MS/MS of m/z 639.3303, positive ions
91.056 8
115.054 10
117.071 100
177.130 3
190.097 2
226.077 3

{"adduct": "[2M+H]+", "formula": "C18H25NO2S", "fragments": "117.071 C9H9+, 115.054 C9H7+, 91.056 C4H11S+", "name": "N-cyclohexyl-2-(3-phenylprop-2-ene-1-sulfinyl)propanamide", "smiles": "CC(C(=O)NC1CCCCC1)S(=O)CC=Cc1ccccc1", "instrument": "Bruker timsTOF Pro 2", "collision_energy": "60 eV"}
